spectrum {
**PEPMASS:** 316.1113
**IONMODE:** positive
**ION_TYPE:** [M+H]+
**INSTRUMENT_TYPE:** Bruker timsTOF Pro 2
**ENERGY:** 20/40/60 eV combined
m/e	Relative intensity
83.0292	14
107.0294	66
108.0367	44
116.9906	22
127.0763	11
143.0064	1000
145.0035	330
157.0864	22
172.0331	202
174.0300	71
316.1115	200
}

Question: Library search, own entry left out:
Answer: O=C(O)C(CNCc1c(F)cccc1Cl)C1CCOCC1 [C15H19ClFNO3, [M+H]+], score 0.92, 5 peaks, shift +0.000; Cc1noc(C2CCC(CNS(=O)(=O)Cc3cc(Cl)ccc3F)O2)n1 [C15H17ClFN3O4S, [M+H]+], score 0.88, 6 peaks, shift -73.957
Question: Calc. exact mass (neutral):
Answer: 315.1037
Question: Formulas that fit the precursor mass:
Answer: C10H16F3N3O5 (-0.6 ppm), C15H19ClFNO3 (+0.9 ppm), C14H22NO3PS (-5.6 ppm), C10H22ClN3O4S (+6.6 ppm), C13H16ClF2N5 (-7.0 ppm); 49 CHNOPSFCl formulas within 10 ppm
Question: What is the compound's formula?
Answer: C15H19ClFNO3
Question: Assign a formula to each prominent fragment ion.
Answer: 172.0331 C8H8ClFN+, 143.0064 C7H5ClF+, 107.0294 C7H4F+
Question: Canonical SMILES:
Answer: O=C(O)C(CNCc1ccc(Cl)cc1F)C1CCOCC1
